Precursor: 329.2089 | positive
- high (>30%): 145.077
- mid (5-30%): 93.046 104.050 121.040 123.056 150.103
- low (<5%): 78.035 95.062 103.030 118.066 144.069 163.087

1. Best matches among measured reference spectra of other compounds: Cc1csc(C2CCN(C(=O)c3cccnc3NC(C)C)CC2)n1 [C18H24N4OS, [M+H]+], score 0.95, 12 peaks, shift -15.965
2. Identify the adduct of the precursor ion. [M+H]+
3. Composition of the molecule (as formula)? C17H24N6O
4. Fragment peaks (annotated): 145.077 C9H9N2+; 123.056 C6H7N2O+; 121.040 C6H5N2O+; 104.050 C7H6N+; 93.046 C5H5N2+
5. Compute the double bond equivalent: 9
6. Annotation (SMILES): CCc1nc2n(n1)CCCC2NC(=O)c1cccnc1NC(C)C
7. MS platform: Bruker timsTOF Pro 2
8. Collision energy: 60 eV
9. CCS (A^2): 184.6
